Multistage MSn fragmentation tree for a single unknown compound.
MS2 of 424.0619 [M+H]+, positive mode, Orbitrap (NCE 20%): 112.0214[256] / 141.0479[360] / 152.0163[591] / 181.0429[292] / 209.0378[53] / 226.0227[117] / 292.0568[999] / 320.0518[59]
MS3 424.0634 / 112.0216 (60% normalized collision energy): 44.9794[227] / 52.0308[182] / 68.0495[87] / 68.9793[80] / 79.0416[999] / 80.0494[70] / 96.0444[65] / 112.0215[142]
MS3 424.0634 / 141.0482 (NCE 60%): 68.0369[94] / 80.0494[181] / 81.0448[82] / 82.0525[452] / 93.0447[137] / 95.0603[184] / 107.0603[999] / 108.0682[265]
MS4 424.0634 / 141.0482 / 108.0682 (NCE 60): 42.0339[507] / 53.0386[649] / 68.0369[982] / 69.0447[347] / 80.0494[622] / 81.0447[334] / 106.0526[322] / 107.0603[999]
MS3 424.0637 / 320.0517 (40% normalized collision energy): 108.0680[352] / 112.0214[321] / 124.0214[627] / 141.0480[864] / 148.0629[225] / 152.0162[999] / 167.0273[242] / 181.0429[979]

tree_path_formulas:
C17H18N3O6S2+, minus C12H12N2O6S gives C5H6NS+
C17H18N3O6S2+, minus C11H9NO6S gives C6H9N2S+, minus HS gives C6H8N2+
C17H18N3O6S2+, minus C3H4O4 gives C14H14N3O2S2+
Q: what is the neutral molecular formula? C17H17N3O6S2. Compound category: Amino acids, peptides, and analogues. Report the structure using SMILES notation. CC(=O)OCC1=C(C(=O)O)N2C(=O)C(NC(=O)CSc3ccncc3)C2SC1. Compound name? cephapirin.
